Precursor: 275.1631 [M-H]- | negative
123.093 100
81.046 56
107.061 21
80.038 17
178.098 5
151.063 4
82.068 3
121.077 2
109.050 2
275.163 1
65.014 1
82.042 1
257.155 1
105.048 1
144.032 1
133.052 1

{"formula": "C13H20N6O", "fragments": "123.093 C7H11N2-, 107.061 C6H7N2-, 81.046 C4H5N2-", "smiles": "Cc1nnc(CNC(=O)c2cc(CC(C)C)n[nH]2)n1C", "instrument": "Bruker timsTOF Pro 2", "collision_energy": "40 eV", "ccs": "174.1"}
